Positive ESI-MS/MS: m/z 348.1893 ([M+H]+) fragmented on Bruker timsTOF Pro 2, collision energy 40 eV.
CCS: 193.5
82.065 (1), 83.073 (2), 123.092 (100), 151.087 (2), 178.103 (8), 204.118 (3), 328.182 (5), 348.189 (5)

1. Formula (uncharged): C19H23F2N3O
2. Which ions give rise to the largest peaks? 328.182 C19H23FN3O+, 204.118 C13H15FN+, 178.103 C11H13FN+, 123.092 C7H11N2+
3. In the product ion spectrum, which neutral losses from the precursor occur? FH (hydrogen fluoride) to 328.182
4. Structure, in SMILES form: Cc1cc(F)cc(C2(F)CCN(C(=O)C(C)c3c(C)n[nH]c3C)C2)c1
